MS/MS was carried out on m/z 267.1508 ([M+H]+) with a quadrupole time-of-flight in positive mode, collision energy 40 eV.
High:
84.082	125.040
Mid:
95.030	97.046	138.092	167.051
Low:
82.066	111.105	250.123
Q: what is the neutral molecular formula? C14H19FN2O2. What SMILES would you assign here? NCC1CCCN1C(=O)CCOc1ccc(F)cc1.
